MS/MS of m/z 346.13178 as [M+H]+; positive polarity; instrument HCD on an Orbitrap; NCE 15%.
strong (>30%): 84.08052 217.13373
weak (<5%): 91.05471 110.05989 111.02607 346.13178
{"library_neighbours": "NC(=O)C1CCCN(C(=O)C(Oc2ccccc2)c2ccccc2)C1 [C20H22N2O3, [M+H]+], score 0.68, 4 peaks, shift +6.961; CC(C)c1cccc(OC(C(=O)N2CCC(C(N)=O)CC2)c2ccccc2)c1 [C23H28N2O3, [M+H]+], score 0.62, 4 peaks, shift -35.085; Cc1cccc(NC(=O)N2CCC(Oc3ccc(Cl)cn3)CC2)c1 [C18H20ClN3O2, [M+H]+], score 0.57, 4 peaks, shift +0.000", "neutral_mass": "345.1244", "formula": "C18H20ClN3O2", "fragments": "217.13373 C13H17N2O+; 84.08052 C5H10N+", "smiles": "O=C(NCc1ccccc1)N1CCC(Oc2ncccc2Cl)CC1"}
